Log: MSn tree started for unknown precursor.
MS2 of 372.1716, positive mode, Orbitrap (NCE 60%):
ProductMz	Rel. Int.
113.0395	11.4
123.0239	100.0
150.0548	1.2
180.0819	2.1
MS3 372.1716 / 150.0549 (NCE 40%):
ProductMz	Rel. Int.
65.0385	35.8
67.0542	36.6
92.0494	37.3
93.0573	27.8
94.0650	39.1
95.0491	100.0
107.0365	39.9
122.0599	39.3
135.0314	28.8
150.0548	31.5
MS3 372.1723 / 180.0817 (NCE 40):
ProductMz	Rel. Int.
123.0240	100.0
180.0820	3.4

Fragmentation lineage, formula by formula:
C20H23FN3O3+, minus C12H15FN2O gives C8H8NO2+
C20H23FN3O3+, minus C10H12N2O2 gives C10H11FNO+
Adduct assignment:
[M+H]+
Anyone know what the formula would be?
C20H22FN3O3
Structural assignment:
C1CN(C(=O)Nc2ccccc2OC)CCN(C(=O)c2cccc(F)c2)C1
